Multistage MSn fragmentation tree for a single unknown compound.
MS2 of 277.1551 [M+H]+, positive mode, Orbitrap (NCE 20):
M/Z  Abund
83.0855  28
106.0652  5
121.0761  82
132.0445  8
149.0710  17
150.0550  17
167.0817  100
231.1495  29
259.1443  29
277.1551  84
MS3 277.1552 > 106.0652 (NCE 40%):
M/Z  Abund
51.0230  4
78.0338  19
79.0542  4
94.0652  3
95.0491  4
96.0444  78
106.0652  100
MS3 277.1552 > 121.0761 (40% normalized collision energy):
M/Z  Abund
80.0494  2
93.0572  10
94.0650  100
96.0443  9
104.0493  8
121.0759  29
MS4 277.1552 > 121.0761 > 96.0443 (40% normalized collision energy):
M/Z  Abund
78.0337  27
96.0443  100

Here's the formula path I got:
C15H21N2O3+ -(C8H13NO3)-> C7H8N+
C15H21N2O3+ -(C8H12O3)-> C7H9N2+
{"formula": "C15H20N2O3", "smiles": "O=C(NC(Cc1ccccn1)C(=O)O)C1CCCCC1"}
